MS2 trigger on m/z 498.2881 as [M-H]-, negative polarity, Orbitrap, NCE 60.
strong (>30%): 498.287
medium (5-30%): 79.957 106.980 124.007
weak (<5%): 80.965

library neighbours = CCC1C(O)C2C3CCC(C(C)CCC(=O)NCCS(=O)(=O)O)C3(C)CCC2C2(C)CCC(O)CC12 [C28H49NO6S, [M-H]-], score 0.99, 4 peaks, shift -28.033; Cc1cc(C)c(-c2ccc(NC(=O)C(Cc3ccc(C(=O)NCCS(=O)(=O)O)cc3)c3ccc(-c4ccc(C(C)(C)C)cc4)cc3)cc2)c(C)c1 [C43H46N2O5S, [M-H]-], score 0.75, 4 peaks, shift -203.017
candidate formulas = C19H39F6N5O3 (-0.7 ppm), C27H38FN5O3 (-1.0 ppm), C26H45NO6S (-2.8 ppm), C22H42ClN9S (-3.7 ppm); 51 CHNOPSFCl formulas within 5 ppm
formula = C26H45NO6S
fragments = 124.007 C2H6NO3S-; 106.980 C2H3O3S-; 79.957 O3S-
np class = Terpenoids / Steroids / Cholane steroids
smiles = CC(CCC(=O)NCCS(=O)(=O)O)C1CCC2C3C(O)CC4CC(O)CCC4(C)C3CCC12C
